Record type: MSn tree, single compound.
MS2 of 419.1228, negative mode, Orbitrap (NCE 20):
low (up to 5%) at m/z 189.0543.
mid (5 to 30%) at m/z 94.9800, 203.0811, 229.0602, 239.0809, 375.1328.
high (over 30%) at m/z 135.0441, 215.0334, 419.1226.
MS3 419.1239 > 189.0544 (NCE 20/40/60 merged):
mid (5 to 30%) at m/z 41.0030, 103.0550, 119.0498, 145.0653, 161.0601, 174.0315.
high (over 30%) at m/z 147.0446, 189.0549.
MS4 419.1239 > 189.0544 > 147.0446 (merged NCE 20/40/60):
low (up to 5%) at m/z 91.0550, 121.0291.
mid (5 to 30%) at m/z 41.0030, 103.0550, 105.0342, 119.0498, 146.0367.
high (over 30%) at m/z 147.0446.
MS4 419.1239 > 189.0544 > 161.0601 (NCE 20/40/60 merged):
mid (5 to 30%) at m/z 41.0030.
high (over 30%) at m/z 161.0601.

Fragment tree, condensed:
C23H19N2O6- -(C12H10N2O3)-> C11H9O3- -(C2H2O)-> C9H7O2-
C23H19N2O6- -(C12H10N2O3)-> C11H9O3- -(CO)-> C10H9O2-
{"adduct": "[M-H]-", "formula": "C23H20N2O6", "smiles": "Cc1c(CC(=O)NC(Cc2c[nH]c3ccccc23)C(=O)O)c(=O)oc2cc(O)ccc12", "name": "EiM07-20340"}
